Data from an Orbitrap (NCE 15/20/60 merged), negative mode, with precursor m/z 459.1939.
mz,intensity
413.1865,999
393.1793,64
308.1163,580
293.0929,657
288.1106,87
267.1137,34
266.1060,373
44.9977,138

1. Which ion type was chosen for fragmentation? [M+HCOO]-
2. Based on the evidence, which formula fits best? C23H27FN2O4
3. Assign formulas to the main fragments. 413.1865 C23H26FN2O4-, 308.1163 C18H16N2O3-, 293.0929 C17H13N2O3-
4. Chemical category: Benzoic acids and derivatives
5. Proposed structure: c1cccc(C(C)Oc2cc(C(=O)NC3CCC(O)CC3)cc(F)c2NC(C)=O)c1
